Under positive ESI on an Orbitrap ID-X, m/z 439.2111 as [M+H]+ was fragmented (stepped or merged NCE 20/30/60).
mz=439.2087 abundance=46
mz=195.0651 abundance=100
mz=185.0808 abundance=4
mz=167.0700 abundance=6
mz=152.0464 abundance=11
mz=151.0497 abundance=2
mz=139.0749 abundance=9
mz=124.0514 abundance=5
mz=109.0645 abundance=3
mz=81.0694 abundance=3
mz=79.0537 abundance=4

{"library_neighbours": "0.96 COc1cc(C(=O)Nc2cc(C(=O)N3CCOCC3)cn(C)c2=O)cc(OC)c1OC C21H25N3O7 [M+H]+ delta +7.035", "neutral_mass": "438.2056", "formula": "C27H26N4O2", "rdbe": "17", "smiles": "COCCn1cc(CC(=O)NC(c2ccccc2)c2nc3ccccc3[nH]2)c2ccccc21"}
